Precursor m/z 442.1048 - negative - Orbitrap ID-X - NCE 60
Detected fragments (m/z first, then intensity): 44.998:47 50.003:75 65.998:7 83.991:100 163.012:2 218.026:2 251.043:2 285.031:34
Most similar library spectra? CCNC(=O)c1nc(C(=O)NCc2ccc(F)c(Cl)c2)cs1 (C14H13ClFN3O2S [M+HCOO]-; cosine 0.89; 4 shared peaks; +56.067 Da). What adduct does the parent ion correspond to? [M+HCOO]-. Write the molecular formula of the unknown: C18H18F3N3O2S. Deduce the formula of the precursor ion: C19H19F3N3O4S-. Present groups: amide, benzene ring, thiazole, trifluoromethyl. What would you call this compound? N2-CYCLOPENTYL-N4-{[3-(TRIFLUOROMETHYL)PHENYL]METHYL}-1,3-THIAZOLE-2,4-DICARBOXAMIDE. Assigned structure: O=C(NCc1cccc(C(F)(F)F)c1)c1csc(C(=O)NC2CCCC2)n1.
